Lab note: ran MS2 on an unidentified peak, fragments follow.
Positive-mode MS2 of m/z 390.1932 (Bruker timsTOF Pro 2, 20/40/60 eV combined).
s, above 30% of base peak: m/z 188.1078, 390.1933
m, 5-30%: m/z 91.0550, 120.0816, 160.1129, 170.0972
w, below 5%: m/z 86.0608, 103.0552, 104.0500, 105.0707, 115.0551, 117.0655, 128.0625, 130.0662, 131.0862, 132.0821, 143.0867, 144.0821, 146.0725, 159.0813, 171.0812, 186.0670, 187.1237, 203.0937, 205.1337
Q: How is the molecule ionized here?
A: [M+H]+
Q: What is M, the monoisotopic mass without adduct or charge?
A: 389.1852
Q: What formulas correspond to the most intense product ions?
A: 203.0937 C10H11N4O+; 188.1078 C12H14NO+; 170.0972 C12H12N+; 160.1129 C11H14N+; 132.0821 C9H10N+; 120.0816 C8H10N+; 105.0707 C8H9+; 91.0550 C7H7+
Q: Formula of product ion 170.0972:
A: C12H12N+
Q: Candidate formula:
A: C22H23N5O2
Q: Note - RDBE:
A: 14
Q: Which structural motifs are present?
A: amide; lactam; benzene ring
Q: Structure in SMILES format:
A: c1cccc(-c2ncn(CC(=O)NC(CN3CCCC3=O)c3ccccc3)n2)c1
